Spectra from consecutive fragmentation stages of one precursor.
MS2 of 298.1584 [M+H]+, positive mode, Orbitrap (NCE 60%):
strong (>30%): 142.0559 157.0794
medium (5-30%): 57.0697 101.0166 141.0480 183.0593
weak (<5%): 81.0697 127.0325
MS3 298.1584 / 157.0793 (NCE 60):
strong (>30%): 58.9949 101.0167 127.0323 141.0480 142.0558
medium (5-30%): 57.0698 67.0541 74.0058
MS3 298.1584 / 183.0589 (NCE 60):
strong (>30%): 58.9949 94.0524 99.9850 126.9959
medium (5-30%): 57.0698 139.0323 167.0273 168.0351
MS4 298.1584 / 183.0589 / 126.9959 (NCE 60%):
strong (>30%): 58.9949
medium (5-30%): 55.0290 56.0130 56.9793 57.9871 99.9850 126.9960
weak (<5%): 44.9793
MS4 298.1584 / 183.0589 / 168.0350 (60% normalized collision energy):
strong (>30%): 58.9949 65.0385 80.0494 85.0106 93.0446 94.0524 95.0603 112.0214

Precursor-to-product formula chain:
C14H24N3O2S+, minus C7H11NO2 gives C7H13N2S+
C14H24N3O2S+, minus C6H13NO gives C8H11N2OS+, minus C4H8 gives C4H3N2OS+
C14H24N3O2S+, minus C6H13NO gives C8H11N2OS+, minus CH3 gives C7H8N2OS+
- Proposed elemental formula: C14H23N3O2S
- Give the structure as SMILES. CC(C)(C)c1cnc(NC(=O)NC2CC(O)C2(C)C)s1
